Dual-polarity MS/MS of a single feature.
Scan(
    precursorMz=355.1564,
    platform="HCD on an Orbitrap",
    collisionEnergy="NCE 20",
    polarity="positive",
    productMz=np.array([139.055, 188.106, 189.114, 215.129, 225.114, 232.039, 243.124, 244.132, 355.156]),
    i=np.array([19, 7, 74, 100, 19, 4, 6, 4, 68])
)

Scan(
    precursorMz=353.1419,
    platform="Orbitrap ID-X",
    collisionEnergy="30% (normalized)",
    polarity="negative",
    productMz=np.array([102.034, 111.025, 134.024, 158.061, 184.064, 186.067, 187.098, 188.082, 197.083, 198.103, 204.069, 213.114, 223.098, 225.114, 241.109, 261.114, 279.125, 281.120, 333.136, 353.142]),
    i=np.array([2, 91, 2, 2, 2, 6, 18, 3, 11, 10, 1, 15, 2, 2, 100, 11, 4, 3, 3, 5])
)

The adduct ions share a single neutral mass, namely 354.1491 from 355.1564 as [M+H]+; 354.1492 from 353.1419 as [M-H]-.
1. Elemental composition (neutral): C19H19FN4O2
2. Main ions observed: from the [M+H]+ precursor, 243.124 C13H15N4O+, 225.114 C13H13N4+, 215.129 C12H15N4+, 189.114 C10H13N4+, 139.055 C8H8FO+
3. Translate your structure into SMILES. CCc1nc(-c2ccccc2NC(=O)C(C)Oc2ccccc2F)n[nH]1
